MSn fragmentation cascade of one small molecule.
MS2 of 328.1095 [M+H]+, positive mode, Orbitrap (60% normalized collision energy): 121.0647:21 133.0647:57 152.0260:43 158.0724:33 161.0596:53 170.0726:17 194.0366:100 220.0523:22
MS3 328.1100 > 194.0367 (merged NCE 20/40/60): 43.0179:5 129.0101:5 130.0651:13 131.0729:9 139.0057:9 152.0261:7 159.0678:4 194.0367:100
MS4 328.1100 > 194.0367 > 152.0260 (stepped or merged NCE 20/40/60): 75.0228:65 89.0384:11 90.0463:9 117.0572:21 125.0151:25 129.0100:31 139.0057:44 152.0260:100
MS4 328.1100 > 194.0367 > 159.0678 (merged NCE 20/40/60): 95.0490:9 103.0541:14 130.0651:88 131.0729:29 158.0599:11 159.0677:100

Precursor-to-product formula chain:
C19H19ClNO2+ -(C9H10O)-> C10H9ClNO+ -(C2H2O)-> C8H7ClN+
C19H19ClNO2+ -(C9H10O)-> C10H9ClNO+ -(Cl)-> C10H9NO+
1. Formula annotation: C19H18ClNO2
2. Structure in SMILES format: COc1ccc(C2CC(=O)C=C(Nc3ccc(Cl)cc3)C2)cc1
